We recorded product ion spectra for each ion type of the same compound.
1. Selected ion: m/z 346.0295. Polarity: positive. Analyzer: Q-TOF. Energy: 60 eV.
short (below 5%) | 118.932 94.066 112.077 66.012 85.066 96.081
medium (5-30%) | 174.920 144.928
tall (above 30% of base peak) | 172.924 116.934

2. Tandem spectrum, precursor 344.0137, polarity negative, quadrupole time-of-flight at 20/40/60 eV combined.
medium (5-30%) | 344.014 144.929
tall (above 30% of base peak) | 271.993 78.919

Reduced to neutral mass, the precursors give 345.0222 from 346.0295 as [M+H]+, 345.0210 from 344.0137 as [M-H]-.
Q: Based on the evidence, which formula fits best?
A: C13H16BrNO5
Q: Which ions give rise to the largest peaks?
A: from the [M-H]- precursor, 271.993 C10H11BrNO3-; 144.929 C4H2BrO-; 78.919 Br-
Q: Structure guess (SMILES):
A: O=C(O)CCN(CC1CCCO1)C(=O)c1ccc(Br)o1
